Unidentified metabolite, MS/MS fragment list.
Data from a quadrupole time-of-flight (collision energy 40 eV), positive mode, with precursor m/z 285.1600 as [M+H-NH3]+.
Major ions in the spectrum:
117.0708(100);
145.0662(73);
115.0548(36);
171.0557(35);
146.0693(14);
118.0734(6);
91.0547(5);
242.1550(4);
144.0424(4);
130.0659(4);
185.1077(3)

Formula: C17H23N3O2
Smiles: NC(=O)NCC1CCCCN1C(=O)c1cccc2c1CCC2
Name: {[1-(2,3-dihydro-1H-indene-4-carbonyl)piperidin-2-yl]methyl}urea
